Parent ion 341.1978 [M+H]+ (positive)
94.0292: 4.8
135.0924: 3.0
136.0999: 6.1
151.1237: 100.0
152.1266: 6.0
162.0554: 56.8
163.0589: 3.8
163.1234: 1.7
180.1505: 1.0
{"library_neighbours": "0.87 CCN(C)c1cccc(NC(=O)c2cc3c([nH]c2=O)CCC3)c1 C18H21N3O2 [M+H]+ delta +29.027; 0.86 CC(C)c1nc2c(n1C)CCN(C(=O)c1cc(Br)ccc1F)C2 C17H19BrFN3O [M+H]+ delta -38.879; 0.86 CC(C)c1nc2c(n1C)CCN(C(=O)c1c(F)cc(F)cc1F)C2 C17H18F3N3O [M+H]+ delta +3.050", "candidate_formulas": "C13H30Cl2N6 (-1.1 ppm), C10H26FN8O2P (+1.4 ppm), C19H24N4O2 (+1.8 ppm), C14H25ClN8 (+4.3 ppm), C15H20N10 (+9.7 ppm); 37 CHNOPSFCl formulas within 10 ppm", "formula": "C19H24N4O2", "smiles": "Cc1oc(-c2ccco2)nc1CN1CCc2c(nc(C(C)C)n2C)C1", "instrument": "Bruker timsTOF Pro 2", "collision_energy": "40 eV", "ccs": "176.3"}
